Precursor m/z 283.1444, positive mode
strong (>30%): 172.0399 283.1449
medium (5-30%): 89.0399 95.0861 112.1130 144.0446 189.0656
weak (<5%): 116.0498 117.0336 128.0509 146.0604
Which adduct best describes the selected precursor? [M+H-CH3OH]+
Elemental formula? C18H22N2O3
Best-matching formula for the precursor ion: C17H19N2O2+
Determine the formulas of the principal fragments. 189.0656 C10H9N2O2+, 172.0399 C10H6NO2+, 144.0446 C9H6NO+, 116.0498 C8H6N+, 112.1130 C7H14N+, 95.0861 C7H11+
Which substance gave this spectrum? N-[(1-methoxycyclohexyl)methyl]-1-oxo-1,2-dihydroisoquinoline-4-carboxamide
Propose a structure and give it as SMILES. COC1(CNC(=O)c2c[nH]c(=O)c3ccccc23)CCCCC1
Instrument: Bruker timsTOF Pro 2
Collision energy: 20/40/60 eV combined
